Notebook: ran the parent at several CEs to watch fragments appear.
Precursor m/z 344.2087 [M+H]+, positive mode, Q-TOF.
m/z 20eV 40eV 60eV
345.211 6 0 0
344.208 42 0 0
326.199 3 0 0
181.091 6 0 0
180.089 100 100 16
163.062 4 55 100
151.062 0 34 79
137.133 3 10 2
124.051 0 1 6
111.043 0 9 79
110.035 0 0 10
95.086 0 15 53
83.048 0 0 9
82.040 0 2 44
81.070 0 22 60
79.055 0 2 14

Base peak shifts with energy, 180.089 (C7H10N5O+) first, then 163.062 (C7H7N4O+) at the top of the ramp.
Formula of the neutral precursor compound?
C18H25N5O2
Connectivity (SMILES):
C1C(C(=O)NCCc2nnc3c(=O)[nH]ccn23)CCC2CCCCC12
